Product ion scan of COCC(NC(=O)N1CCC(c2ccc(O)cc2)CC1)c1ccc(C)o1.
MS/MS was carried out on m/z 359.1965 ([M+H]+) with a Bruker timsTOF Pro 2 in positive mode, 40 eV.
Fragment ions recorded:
97.065 = 281
107.050 = 775
109.065 = 791
133.065 = 245
139.076 = 676
161.096 = 980
176.071 = 1000
204.102 = 647
CCS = 195.4
